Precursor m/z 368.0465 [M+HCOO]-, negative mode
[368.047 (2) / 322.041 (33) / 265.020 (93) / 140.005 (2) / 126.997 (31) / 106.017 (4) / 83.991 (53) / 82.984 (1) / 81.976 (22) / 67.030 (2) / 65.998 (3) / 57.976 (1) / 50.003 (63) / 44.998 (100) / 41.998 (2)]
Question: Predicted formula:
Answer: C14H14ClN3O2S
Question: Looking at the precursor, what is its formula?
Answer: C15H15ClN3O4S-
Question: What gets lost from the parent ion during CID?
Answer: CH2O2 (formic acid from the adduct) to 322.041
Question: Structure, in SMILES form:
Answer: CNC(=O)c1nc(C(=O)NCCc2ccc(Cl)cc2)cs1
Question: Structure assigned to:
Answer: N4-[2-(4-CHLOROPHENYL)ETHYL]-N2-METHYL-1,3-THIAZOLE-2,4-DICARBOXAMIDE
Question: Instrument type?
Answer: Orbitrap ID-X, MSn scans merged into one pseudo-MS2
Question: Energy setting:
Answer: merged NCE 15/20/40/60
